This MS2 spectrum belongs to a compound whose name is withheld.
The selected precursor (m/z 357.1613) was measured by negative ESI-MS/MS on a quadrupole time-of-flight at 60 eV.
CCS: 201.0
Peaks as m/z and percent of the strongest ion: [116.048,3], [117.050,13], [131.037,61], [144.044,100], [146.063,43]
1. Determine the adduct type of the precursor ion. [M-H]-
2. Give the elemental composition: C23H22N2O2
3. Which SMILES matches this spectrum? Cc1cccc(-c2cccc(C(=O)NC3CCCc4[nH]c(=O)ccc43)c2)c1
